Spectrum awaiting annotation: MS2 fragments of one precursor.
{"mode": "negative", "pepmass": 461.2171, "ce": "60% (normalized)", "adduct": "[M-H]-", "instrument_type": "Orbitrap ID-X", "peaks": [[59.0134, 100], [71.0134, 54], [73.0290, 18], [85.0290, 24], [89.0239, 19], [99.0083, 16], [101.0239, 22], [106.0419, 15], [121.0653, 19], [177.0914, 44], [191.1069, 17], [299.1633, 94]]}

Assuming [M-H]-, what neutral mass results? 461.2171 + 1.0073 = 462.2244 Da.
Q: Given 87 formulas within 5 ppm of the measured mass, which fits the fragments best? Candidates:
C20H35ClN4O6 -0.3 ppm, 100%
C26H35FO4S +0.8 ppm, 100%
C18H31FN6O7 +1.2 ppm, 100%
C23H36F2O5S -1.7 ppm, 100%
C25H34O8 -2.1 ppm, 100%
Coverage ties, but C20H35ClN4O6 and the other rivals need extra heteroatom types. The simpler C25H34O8 is right (-2.1 ppm; RDBE 9).
Product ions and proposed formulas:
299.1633 C19H23O3-, loss of an anhydrohexose (C6H10O5)
177.0914 C11H13O2-, loss of C14H20O6
121.0653 C8H9O-, loss of C17H24O7
101.0239 C4H5O3-, loss of C21H28O5
89.0239 C3H5O3-, loss of C22H28O5
85.0290 C4H5O2-, loss of C21H28O6
73.0290 C3H5O2-, loss of C22H28O6
71.0134 C3H3O2-, loss of C22H30O6
59.0134 C2H3O2-, loss of C23H30O6; acetate or sugar cross-ring ion
The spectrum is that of (2r,3r,4s,5s,6r)-2-[1,7-bis(4-hydroxyphenyl)heptan-3-yloxy]-6-(hydroxymethyl)oxane-3,4,5-triol, C25H34O8, SMILES OCC1OC(OC(CCCCc2ccc(O)cc2)CCc2ccc(O)cc2)C(O)C(O)C1O.
Where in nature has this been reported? Parthenocissus tricuspidata, Acer maximowiczianum, Betula platyphylla and 2 more
